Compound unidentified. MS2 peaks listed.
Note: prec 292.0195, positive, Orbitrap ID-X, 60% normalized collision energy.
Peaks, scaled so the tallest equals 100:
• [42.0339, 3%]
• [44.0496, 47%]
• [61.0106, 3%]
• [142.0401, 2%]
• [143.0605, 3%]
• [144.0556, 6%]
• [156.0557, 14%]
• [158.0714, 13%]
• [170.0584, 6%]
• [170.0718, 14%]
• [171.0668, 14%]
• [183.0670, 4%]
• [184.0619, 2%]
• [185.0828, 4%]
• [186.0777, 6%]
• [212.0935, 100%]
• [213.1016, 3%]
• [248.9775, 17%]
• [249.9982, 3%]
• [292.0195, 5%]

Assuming [M+H]+, what neutral mass results? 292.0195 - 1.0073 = 291.0122 Da.
Allowing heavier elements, C11H10BrN5 fits at +0.9 ppm (RDBE 9).
Annotated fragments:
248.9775 C9H6BrN4+, loss of C2H5N
212.0935 C11H10N5+, loss of hydrogen bromide (BrH)
186.0777 C9H8N5+, loss of C2H3Br
185.0828 C10H9N4+, loss of CH2BrN
183.0670 C10H7N4+, loss of CH4BrN
171.0668 C9H7N4+, loss of C2H4BrN
170.0584 C9H6N4+, loss of C2H5BrN
144.0556 C8H6N3+, loss of C3H5BrN2
44.0496 C2H6N+, loss of C9H5BrN4
Matched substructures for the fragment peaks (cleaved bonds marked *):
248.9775 *N=C(*)Nc1ccc2nccnc2c1Br
212.0935 *c1c(NC2=NCCN2)ccc2nccnc12
144.0556 *Nc1ccc2nccnc2c1*
This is brimonidine (C11H10BrN5): c1cc2nccnc2c(Br)c1NC1=NCCN1
Chemical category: Diazanaphthalenes / Benzodiazines
